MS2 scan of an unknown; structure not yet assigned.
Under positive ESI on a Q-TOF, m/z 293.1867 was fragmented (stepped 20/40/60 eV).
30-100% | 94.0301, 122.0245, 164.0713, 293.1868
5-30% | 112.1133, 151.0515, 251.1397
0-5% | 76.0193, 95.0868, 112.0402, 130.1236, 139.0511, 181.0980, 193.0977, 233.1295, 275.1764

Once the [M+H]+ adduct is accounted for, M = 293.1867 - 1.0073 = 292.1794 Da.
We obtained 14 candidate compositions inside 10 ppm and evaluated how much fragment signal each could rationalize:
C16H24N2O3 +2.5 ppm, 100%
C11H25ClN6O +5.4 ppm, 59%
C9H21FN8O2 +7.8 ppm, 63%
In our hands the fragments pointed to C16H24N2O3: +2.5 ppm, RDBE 6.
Formulas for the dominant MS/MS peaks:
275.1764 C16H23N2O2+, loss of water (H2O)
251.1397 C13H19N2O3+, loss of propene (C3H6)
233.1295 C13H17N2O2+, loss of C3H8O
164.0713 C9H10NO2+, loss of C7H15NO
151.0515 C7H7N2O2+, loss of C9H18O
122.0245 C6H4NO2+, loss of C10H21NO
112.1133 C7H14N+, loss of C9H11NO3
95.0868 C7H11+, loss of C9H14N2O3
94.0301 C5H4NO+, loss of C11H21NO2
This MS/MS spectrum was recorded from CC(C)Oc1ccc(C(=O)N2CCC(CO)CC2C)nc1, which has the formula C16H24N2O3.
